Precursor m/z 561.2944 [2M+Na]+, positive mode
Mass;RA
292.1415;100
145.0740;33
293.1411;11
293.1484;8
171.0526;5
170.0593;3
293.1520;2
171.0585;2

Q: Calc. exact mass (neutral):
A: 269.1528
Q: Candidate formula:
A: C16H19N3O
Q: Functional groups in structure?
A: urea; benzene ring; pyridine
Q: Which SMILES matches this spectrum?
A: c1ccccc1C(C)NC(=O)NC(C)c1ccccn1
Q: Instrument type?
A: Bruker timsTOF Pro 2
Q: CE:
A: 40 eV
Q: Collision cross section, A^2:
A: 239.6
